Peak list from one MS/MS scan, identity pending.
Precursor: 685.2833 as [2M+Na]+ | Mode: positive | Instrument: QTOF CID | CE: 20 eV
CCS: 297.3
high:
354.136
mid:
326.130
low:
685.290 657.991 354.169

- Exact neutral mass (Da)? 331.1467
- Elemental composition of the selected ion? C32H42N10NaO2S2+
- Product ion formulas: 354.136 C16H21N5NaOS+
- Suggest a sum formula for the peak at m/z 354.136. C16H21N5NaOS+
- Neutral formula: C16H21N5OS
- Note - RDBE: 9
- Which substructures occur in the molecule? amide; thioether; benzene ring
- Which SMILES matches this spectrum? CCSC1CCCCN(C(=O)c2cccc(-n3cnnn3)c2)C1
- Molecule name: 3-(ethylsulfanyl)-1-[3-(1H-1,2,3,4-tetrazol-1-yl)benzoyl]azepane
